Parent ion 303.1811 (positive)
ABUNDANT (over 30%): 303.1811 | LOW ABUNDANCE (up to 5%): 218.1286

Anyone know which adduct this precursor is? [M+H]+
Formula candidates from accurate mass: C16H30OS2 (+0.1 ppm), C16H22N4O2 (-1.5 ppm), C15H26O6 (+2.9 ppm), C11H25F3N4S (-4.6 ppm); 10 CHNOPSFCl formulas within 5 ppm
Give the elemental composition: C16H22N4O2
Putative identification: N-cyclopropyl-4-(5,6,7,8-tetrahydroquinazolin-4-yl)morpholine-2-carboxamide
Predicted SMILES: O=C(NC1CC1)C1CN(c2ncnc3c2CCCC3)CCO1
Instrument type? Orbitrap ID-X
CE: 20% (normalized)
